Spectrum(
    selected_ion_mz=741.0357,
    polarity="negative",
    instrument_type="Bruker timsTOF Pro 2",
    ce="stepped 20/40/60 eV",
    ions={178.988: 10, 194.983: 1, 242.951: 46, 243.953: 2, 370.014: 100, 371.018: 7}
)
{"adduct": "[2M-H]-", "formula": "C13H13ClF3NO4S", "fragments": "178.988 C7H3ClF3-", "smiles": "N1(S(=O)(=O)c2cc(Cl)cc(C(F)(F)F)c2)CCCCC1C(=O)O"}
